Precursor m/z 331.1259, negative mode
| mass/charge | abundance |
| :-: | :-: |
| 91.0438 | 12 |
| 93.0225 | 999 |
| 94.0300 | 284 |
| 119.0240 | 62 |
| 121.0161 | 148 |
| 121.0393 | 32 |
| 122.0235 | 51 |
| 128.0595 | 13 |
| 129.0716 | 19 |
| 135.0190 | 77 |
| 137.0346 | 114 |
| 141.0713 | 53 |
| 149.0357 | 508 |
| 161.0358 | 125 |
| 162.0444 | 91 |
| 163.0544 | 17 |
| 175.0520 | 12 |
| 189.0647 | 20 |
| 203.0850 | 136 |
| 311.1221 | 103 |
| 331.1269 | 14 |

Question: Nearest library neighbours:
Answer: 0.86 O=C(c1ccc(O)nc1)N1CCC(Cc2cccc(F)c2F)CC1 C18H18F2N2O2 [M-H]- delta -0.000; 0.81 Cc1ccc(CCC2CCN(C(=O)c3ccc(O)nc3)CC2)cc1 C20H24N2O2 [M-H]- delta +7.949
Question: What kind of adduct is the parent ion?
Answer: [M-H]-
Question: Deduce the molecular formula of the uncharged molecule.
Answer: C18H18F2N2O2
Question: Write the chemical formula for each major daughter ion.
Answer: 149.0357 C7H5N2O2-; 94.0300 C5H4NO-; 93.0225 C5H3NO-
Question: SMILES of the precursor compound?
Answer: O=C(c1ccc(O)nc1)N1CCC(C(F)c2ccccc2F)CC1
Question: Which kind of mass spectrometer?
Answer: Bruker timsTOF Pro 2
Question: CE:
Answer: 60 eV
Question: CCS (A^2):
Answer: 186.6
